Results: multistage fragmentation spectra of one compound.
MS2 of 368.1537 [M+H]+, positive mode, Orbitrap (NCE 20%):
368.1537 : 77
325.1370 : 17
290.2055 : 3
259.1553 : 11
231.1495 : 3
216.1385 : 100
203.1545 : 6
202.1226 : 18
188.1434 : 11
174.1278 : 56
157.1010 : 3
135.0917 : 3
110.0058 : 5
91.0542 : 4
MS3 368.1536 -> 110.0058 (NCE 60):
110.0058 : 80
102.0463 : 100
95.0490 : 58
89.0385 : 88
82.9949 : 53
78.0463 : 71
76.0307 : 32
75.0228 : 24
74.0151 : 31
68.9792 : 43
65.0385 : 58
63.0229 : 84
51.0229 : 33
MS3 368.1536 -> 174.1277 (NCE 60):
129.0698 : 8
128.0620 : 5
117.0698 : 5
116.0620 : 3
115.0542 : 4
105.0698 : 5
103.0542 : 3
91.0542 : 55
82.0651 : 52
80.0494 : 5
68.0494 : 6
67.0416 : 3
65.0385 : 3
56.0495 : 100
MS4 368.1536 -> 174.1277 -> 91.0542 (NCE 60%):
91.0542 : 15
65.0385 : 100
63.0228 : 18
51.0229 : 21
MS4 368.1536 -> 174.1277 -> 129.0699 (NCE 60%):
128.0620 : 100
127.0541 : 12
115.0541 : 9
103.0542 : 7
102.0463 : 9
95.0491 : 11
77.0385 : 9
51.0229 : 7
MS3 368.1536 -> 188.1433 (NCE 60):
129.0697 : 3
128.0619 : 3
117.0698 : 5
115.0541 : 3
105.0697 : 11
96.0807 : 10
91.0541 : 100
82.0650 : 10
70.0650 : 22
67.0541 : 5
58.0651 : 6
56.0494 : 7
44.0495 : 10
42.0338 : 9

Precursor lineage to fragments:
C19H22N5OS+ -(C7H6N4OS)-> C12H16N+ -(C5H9N)-> C7H7+
C19H22N5OS+ -(C7H6N4OS)-> C12H16N+ -(C2H7N)-> C10H9+
C19H22N5OS+ -(C6H4N4OS)-> C13H18N+
1. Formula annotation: C19H21N5OS
2. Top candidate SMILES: O=C(Cn1nnnc1-c1ccsc1)N1CCC(Cc2ccccc2)CC1
